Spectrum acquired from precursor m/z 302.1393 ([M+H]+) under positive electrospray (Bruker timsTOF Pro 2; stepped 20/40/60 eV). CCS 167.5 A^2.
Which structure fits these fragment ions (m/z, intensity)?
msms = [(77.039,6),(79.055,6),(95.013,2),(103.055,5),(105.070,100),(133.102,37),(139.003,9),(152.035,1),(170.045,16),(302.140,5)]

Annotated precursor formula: C17H20NO4+. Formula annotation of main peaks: 170.045 C7H8NO4+; 133.102 C10H13+; 105.070 C8H9+. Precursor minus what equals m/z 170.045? C10H12. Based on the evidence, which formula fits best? C17H19NO4. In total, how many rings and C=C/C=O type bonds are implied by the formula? 9. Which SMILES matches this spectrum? Cc1ccc(CC(C)N(C)C(=O)c2ccc(C(=O)O)o2)cc1.
